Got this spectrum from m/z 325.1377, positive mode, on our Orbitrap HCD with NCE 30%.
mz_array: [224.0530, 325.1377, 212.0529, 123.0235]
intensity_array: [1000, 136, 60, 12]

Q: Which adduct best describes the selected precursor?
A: [M+H]+
Q: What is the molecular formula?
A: C19H20N2OS
Q: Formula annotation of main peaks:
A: 224.0530 C14H10NS+; 212.0529 C13H10NS+
Q: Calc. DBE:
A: 11
Q: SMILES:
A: CCCCC(=O)NCc1ccc(-c2nc3ccccc3s2)cc1
